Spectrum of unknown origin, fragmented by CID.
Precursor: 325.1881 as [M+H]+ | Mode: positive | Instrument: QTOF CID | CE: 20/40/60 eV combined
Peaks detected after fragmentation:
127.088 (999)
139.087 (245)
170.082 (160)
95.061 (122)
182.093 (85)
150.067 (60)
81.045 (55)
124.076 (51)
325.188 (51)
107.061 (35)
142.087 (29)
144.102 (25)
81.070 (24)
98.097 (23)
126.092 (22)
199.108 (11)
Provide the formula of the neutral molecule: C15H24N4O4
Functional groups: carboxylic acid; methoxy; urea; piperidine; pyrazole
Structure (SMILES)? C(COC)n1cc(CNC(=O)N2CCC(C(=O)O)C(C)C2)cn1
